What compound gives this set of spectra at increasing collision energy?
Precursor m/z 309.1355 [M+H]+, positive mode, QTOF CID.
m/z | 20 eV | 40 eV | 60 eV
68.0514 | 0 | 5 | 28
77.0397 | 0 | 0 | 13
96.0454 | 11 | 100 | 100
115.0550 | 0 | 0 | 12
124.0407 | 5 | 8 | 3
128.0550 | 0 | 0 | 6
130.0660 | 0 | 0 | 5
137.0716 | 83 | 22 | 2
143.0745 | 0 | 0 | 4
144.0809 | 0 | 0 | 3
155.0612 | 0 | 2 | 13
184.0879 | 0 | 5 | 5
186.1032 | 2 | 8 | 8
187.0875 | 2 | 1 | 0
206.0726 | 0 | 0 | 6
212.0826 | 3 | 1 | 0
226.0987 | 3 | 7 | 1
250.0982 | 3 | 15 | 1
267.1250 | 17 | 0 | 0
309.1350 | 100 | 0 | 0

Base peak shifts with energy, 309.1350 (C17H17N4O2+) first, then 96.0454 (C5H6NO+) at the top of the ramp.
1. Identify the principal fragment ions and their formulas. 267.1250 C15H15N4O+, 155.0612 C10H7N2+, 137.0716 C7H9N2O+, 96.0454 C5H6NO+, 77.0397 C6H5+, 68.0514 C4H6N+
2. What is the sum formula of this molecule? C17H16N4O2
3. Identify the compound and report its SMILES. O=C(c1oc(C)nc1C)N(C)c1ccc(-c2ccccc2)nn1
